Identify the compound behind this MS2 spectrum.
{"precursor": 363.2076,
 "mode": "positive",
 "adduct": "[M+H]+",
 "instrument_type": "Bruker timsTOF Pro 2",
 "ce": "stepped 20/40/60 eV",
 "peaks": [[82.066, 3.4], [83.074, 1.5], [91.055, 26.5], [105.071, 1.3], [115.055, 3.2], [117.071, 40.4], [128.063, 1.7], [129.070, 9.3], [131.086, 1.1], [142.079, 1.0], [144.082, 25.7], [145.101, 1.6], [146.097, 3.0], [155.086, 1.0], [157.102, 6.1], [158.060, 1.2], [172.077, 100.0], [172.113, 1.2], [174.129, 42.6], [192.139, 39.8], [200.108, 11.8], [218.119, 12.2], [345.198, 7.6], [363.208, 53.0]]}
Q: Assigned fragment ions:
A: 174.129 C12H16N+; 172.077 C11H10NO+; 117.071 C9H9+
Q: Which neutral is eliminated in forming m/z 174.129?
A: C11H11NO2
Q: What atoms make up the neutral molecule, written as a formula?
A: C23H26N2O2
Q: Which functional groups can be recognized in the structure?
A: amide, alcohol, benzene ring, indole, piperidine
Q: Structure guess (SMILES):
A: Cc1cc(C)c2cc(C(=O)N3CCCC(CO)(c4ccccc4)C3)[nH]c2c1
